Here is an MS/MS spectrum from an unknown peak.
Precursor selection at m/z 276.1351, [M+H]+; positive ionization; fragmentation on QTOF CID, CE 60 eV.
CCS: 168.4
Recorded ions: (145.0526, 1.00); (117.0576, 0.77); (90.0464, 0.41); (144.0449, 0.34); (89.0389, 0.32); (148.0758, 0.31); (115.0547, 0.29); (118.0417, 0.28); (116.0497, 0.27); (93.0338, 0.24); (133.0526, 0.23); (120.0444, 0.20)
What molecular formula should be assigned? C14H17N3O3
Compound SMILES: c1(OC(C)C)ccc(-n2nnc(C(=O)O)c2CC)cc1
